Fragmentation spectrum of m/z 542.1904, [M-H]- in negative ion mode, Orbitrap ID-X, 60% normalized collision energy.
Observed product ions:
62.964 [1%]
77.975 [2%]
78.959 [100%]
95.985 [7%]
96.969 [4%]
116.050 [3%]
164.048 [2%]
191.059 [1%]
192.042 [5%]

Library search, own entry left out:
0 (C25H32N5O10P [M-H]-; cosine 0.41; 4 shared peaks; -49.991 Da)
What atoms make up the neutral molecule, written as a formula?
C23H34N3O10P
Key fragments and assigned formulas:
192.042 C6H11NO4P-; 116.050 C8H6N-; 96.969 H2O4P-; 95.985 H3NO3P-; 78.959 O3P-
What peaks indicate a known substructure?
96.969 = dihydrogen phosphate; 78.959 = metaphosphate
Pathway/superclass/class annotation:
Amino acids and Peptides > Small peptides > Dipeptides
Give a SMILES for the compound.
CC(C)CC(NP(=O)(O)OC1OC(C)C(O)C(O)C1O)C(=O)NC(Cc1c[nH]c2ccccc12)C(=O)O
What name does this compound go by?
phosphoramidon
Exam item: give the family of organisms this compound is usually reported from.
Streptomycetaceae
